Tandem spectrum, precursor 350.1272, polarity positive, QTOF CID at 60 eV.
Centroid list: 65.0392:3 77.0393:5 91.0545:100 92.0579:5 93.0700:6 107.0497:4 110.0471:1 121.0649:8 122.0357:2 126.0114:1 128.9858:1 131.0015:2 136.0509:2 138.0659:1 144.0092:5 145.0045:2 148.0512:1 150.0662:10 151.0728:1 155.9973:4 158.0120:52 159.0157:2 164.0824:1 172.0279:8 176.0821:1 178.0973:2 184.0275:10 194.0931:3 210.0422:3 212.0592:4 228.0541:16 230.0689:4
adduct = [M+H]+
neutral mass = 349.1193
formula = C17H20ClN3O3
fragments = 228.0541 C9H11ClN3O2+; 158.0120 C5H5ClN3O+; 91.0545 C7H7+
smiles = c1(Cl)c(N2CCC(OCc3ccccc3OC)CC2)cn[nH]c1=O
